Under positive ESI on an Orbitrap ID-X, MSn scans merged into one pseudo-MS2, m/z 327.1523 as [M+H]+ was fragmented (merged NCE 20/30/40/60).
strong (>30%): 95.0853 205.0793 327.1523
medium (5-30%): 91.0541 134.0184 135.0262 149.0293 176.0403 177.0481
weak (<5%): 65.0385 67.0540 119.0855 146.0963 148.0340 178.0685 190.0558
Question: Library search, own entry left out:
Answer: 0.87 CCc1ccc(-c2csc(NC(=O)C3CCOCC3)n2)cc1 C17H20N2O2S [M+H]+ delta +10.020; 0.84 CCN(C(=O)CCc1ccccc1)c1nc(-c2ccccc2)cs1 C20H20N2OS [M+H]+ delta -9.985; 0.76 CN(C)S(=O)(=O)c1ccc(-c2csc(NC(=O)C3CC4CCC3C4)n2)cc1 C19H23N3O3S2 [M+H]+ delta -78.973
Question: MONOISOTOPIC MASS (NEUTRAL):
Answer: 326.1453
Question: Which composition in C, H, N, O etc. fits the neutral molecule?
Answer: C19H22N2OS
Question: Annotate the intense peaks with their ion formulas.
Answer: 205.0793 C11H13N2S+, 177.0481 C9H9N2S+, 176.0403 C9H8N2S+, 95.0853 C7H11+, 91.0541 C7H7+
Question: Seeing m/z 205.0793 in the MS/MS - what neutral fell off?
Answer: C8H10O
Question: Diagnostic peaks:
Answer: 91.0541 = benzyl/tropylium
Question: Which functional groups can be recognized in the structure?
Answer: amide, benzene ring, thiazole
Question: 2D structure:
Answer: C1C2CCC1C(C(=O)Nc1nc(-c3ccc(CC)cc3)cs1)C2
